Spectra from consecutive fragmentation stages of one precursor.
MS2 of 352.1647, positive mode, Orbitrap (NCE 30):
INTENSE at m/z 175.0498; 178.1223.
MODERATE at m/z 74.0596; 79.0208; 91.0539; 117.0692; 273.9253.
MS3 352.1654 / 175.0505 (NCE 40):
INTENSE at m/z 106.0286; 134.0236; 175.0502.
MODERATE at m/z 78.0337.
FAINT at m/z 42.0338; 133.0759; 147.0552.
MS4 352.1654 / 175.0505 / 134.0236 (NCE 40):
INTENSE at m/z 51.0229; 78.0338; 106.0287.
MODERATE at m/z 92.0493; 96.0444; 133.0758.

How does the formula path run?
C20H22N3O3+, minus C11H15NO gives C9H7N2O2+, minus C2H3N gives C7H4NO2+
Question: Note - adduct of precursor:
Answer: [M+H]+
Question: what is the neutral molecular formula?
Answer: C20H21N3O3
Question: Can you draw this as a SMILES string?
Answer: C(=O)(Nc1ccc2oc(C)nc2c1)N1CCOC(Cc2ccccc2)C1
